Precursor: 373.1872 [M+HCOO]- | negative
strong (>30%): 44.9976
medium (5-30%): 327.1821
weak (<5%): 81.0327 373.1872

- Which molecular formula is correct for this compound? C18H24N4O2
- Can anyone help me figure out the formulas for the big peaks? 327.1821 C18H23N4O2-
- Proposed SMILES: O=C(NCCCc1ccccc1)Nc1cnn(C2CCOCC2)c1
- MS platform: Orbitrap ID-X
- Which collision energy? stepped or merged NCE 15/20/60
